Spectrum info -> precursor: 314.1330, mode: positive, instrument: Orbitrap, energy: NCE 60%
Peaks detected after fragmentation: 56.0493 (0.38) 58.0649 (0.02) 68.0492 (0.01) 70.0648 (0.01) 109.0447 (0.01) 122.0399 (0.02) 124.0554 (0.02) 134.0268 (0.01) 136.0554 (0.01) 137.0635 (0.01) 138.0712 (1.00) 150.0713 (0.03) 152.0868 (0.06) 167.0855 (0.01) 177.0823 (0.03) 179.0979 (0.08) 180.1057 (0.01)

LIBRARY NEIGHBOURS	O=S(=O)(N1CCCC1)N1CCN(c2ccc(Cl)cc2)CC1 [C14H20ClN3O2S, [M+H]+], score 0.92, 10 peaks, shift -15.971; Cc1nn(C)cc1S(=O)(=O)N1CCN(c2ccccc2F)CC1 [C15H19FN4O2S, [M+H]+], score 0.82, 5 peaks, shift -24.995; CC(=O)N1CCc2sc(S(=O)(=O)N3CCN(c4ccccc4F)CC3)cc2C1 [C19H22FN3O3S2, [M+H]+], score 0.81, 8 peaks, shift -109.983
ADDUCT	[M+H]+
NEUTRAL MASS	313.1260
FORMULA	C14H20FN3O2S
PRECURSOR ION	C14H21FN3O2S+
FRAGMENTS	179.0979 C10H12FN2+, 138.0712 C8H9FN+, 56.0493 C3H6N+
SMILES	O=S(=O)(N1CCCC1)N1CCN(c2ccccc2F)CC1
